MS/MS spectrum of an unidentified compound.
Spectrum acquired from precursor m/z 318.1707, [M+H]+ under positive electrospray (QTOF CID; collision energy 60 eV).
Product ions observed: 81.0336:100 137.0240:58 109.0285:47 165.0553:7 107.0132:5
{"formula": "C18H23NO4", "rdbe": "8", "groups": "amide; benzene ring; furan", "smiles": "C(C)Oc1cc(C(=O)NCc2ccco2)ccc1OCC(C)C", "name": "3-ethoxy-N-[(furan-2-yl)methyl]-4-(2-methylpropoxy)benzamide"}
